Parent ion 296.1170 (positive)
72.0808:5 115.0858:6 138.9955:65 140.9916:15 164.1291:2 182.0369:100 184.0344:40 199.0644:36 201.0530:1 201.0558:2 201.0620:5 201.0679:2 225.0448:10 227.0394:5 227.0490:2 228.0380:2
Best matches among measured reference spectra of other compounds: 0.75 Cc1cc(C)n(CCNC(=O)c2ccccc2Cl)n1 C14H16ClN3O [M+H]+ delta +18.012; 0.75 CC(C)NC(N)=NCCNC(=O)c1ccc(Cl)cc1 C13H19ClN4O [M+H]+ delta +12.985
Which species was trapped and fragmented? [M+H]+
Elemental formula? C14H18ClN3O2
What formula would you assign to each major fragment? 225.0448 C10H10ClN2O2+, 199.0644 C9H12ClN2O+, 182.0369 C9H9ClNO+, 138.9955 C7H4ClO+, 115.0858 C5H11N2O+
Lost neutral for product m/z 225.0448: C4H9N
Rings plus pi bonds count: 7
Best-matching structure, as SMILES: O=C(NCCNC(=O)c1ccc(Cl)cc1)NCC1CC1
MS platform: Bruker timsTOF Pro 2
Collision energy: 20 eV
Collision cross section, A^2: 174.5
